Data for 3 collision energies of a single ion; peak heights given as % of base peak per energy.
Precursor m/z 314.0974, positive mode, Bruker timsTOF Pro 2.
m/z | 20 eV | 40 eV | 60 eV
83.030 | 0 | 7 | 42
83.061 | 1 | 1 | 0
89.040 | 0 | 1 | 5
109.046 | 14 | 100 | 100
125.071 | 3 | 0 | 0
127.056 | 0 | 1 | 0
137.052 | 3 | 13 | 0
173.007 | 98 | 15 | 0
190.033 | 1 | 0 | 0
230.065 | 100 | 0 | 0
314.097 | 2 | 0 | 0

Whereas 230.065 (C10H13FNO2S+) is the most intense fragment under gentle conditions, 109.046 (C7H6F+) prevails under harsh ones.
Question: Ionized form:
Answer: [M+H]+
Question: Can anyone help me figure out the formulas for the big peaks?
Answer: 230.065 C10H13FNO2S+; 173.007 C7H6FO2S+; 109.046 C7H6F+
Question: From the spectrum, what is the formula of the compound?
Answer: C13H16FN3O3S
Question: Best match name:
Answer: 4-fluoro-3-methyl-N-[1-(5-methyl-1,2,4-oxadiazol-3-yl)propyl]benzene-1-sulfonamide
Question: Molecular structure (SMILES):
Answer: CCC(NS(=O)(=O)c1ccc(F)c(C)c1)c1noc(C)n1
